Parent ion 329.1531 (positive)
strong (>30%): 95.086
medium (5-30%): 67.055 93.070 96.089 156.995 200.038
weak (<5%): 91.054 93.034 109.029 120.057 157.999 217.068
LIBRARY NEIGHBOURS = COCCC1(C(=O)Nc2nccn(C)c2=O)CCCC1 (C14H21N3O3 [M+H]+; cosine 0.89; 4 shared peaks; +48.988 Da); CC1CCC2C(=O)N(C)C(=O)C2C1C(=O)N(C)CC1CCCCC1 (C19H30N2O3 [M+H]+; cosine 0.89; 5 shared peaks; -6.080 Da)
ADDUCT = [M+H]+
CANDIDATE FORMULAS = C15H24N2O4S (+0.4 ppm), C14H22FN4O2P (-1.9 ppm), C16H20N6S (-3.6 ppm), C15H24F4OS (-7.8 ppm), C17H22F2O4 (-8.5 ppm); 50 CHNOPSFCl formulas within 10 ppm
FORMULA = C15H24N2O4S
FRAGMENTS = 200.038 C8H10NO3S+; 156.995 C6H5O3S+; 95.086 C7H11+; 93.070 C7H9+; 67.055 C5H7+
SMILES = NS(=O)(=O)c1ccc(OCCNC2(CCO)CCCC2)cc1
NAME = 4-(2-{[1-(2-hydroxyethyl)cyclopentyl]amino}ethoxy)benzene-1-sulfonamide
INSTRUMENT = Bruker timsTOF Pro 2
COLLISION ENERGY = 40 eV
CCS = 180.9
